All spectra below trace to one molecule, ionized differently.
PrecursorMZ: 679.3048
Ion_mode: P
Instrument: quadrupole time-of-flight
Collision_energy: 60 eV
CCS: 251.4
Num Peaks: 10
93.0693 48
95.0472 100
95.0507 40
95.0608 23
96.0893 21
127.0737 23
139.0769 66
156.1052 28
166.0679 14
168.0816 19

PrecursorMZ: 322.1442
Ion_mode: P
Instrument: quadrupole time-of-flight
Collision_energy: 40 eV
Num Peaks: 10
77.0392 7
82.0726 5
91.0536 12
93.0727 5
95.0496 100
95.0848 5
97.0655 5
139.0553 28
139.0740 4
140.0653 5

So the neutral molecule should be 339.1488 from 679.3048 as [2M+H]+, 339.1475 from 322.1442 as [M+H-H2O]+.
{"formula": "C17H22FNO5", "fragments": "from the [M+H-H2O]+ precursor, 139.0553 C8H8FO+; 97.0655 C6H9O+; 95.0848 C7H11+; 95.0496 C6H7O+; 91.0536 C7H7+", "smiles": "COc1ccc(CC(=O)NCC(C(=O)O)C2CCOCC2)cc1F"}
